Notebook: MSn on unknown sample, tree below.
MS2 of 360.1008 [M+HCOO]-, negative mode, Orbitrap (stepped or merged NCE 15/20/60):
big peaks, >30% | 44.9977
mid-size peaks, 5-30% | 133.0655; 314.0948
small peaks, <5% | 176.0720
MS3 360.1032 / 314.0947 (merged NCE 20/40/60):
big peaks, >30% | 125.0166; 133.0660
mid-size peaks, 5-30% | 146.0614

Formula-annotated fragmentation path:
C19H19ClNO4-, minus CH2O2 gives C18H17ClNO2-
Chemical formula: C18H18ClNO2
Resolved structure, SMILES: c1cccc2c1CC(C(=O)NCCc1cccc(Cl)c1)CO2
